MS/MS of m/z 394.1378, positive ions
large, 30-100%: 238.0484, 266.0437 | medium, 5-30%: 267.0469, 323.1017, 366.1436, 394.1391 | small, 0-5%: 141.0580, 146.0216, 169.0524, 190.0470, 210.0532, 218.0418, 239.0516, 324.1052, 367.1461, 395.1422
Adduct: [M+H]+
Neutral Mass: 393.1300
Formula: C19H18F3N3O3
Precursor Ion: C19H19F3N3O3+
Smiles: FC(F)(F)c1ccc(Oc2ccc(C(=O)N3CCCNC(=O)C3C)cc2)nc1
Instrument: Bruker timsTOF Pro 2
Collision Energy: 20/40/60 eV combined
Ccs: 183.6
